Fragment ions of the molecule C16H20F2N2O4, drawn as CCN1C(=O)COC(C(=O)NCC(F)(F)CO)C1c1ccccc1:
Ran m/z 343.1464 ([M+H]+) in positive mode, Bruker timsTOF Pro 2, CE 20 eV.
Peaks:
m=86.0602 i=35 [C4H8NO+], m=114.0554 i=9 [C5H8NO2+], m=148.1124 i=7 [C10H14N+], m=174.0919 i=5 [C11H12NO+], m=204.1023 i=6 [C12H14NO2+], m=206.1184 i=100, m=212.0892 i=7 [C11H12F2NO+], m=232.0976 i=29 [C10H15FNO4+], m=240.0841 i=5 [C12H12F2NO2+], m=270.0935 i=7 [C13H14F2NO3+], m=298.0887 i=6 [C14H14F2NO4+], m=343.1464 i=24 [C16H21F2N2O4+]
CCS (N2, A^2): 175.2
